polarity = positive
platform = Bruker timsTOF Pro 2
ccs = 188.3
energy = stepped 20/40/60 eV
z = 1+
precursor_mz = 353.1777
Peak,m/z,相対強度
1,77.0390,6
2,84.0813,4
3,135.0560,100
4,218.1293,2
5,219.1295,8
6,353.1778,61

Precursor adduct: [M+H]+. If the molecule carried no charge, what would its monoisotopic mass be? 352.1699. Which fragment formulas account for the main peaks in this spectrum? 219.1295 C13H16FN2+; 135.0560 C7H7N2O+; 84.0813 C5H10N+; 77.0390 C6H5+. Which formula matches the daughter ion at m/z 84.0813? C5H10N+. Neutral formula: C20H21FN4O. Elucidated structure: O=C(c1n[nH]c2c1CCC2)N1CCC(c2c[nH]c3ccc(F)cc23)CC1.
